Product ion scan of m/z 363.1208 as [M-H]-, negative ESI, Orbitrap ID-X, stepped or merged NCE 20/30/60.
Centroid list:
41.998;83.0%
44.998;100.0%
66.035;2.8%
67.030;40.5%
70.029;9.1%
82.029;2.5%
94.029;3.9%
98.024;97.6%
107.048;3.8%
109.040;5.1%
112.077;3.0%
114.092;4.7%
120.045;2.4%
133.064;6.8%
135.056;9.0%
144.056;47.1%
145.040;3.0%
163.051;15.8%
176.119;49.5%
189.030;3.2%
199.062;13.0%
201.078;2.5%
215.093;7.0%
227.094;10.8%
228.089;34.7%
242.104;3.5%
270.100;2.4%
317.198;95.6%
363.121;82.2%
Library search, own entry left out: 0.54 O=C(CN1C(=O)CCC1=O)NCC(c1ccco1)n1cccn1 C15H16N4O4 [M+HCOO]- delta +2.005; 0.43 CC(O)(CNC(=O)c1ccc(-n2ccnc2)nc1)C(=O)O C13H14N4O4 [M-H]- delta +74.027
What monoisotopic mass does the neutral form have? 364.1284
Formula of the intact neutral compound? C18H16N6O3
Deduce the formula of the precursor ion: C18H15N6O3-
Assigned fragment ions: 199.062 C10H7N4O-; 163.051 C8H7N2O2-; 144.056 C8H6N3-; 67.030 C3H3N2-; 41.998 CNO-
Which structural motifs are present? amide, pyridine, furan, imidazole
What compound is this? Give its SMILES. N(Cc1ccnc(-n2ccnc2)c1)C(=O)CCc1nc(-c2ccco2)no1
